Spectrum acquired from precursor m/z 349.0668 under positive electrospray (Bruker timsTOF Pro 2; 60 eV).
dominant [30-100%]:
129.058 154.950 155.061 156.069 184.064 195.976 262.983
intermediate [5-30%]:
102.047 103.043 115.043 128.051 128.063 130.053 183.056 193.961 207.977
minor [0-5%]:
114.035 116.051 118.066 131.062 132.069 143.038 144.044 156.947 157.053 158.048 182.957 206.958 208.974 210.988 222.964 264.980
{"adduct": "[M+H]+", "neutral_mass": "348.0586", "precursor_ion": "C15H18BrN4O+", "fragments": "184.064 C11H8N2O+; 156.069 C10H8N2+; 155.061 C10H7N2+", "formula": "C15H17BrN4O", "rdbe": "9", "groups": "amide, secondary amine, benzene ring, piperazine, pyrazole, aryl bromide", "smiles": "Cc1c(C(=O)N2CCNCC2)cnn1-c1cccc(Br)c1"}
